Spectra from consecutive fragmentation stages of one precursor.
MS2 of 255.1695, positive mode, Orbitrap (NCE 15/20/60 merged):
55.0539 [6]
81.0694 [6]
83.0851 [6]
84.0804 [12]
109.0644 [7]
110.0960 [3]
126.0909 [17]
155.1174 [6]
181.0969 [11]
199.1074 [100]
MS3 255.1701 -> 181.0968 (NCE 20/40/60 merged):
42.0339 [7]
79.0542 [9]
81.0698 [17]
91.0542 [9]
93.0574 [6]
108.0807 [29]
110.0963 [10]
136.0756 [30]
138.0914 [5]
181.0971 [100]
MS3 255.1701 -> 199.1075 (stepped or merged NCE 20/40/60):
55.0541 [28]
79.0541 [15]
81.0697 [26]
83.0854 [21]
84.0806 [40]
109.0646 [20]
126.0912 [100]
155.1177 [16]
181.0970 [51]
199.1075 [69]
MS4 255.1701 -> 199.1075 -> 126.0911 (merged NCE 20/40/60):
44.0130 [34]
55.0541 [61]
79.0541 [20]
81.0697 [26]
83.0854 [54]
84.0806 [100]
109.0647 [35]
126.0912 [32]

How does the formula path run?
C13H23N2O3+ -(C4H10O)-> C9H13N2O2+
C13H23N2O3+ -(C4H8)-> C9H15N2O3+ -(C2H3NO2)-> C7H12NO+
1. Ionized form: [M+H]+
2. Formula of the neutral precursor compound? C13H22N2O3
3. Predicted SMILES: CC(C)(C)OC(=O)N1CCC2(CCC(=O)N2)CC1
